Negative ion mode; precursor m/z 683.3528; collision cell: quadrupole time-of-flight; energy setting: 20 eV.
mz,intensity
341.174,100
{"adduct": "[2M-H]-", "formula": "C17H22N6O2", "fragments": "341.174 C17H21N6O2-"}
